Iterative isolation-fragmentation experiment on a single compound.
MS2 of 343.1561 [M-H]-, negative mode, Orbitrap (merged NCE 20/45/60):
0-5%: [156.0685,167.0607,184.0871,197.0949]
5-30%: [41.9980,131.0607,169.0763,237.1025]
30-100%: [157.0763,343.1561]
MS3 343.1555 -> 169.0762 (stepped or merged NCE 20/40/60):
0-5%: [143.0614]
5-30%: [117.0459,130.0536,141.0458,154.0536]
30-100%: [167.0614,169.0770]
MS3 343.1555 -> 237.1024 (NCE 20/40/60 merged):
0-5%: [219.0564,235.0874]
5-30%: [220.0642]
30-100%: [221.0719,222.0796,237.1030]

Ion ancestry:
C21H19N4O- -(C10H10N2O)-> C11H9N2-
Q: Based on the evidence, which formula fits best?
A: C21H20N4O
Q: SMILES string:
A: Cn1cc(C(=O)N2CCCC2c2nc3ccccc3[nH]2)c2ccccc21
